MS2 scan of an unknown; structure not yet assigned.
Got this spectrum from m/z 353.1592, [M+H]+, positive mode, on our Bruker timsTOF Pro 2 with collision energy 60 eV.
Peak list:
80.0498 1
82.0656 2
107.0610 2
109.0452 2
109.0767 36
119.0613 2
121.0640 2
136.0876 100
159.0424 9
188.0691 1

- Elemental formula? C17H19F3N4O
- What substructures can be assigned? amide; secondary amine; benzene ring; pyrazole; trifluoromethyl
- Propose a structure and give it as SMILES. CN(Cc1cccc(C(F)(F)F)c1)C(=O)C1NCCc2c1cnn2C
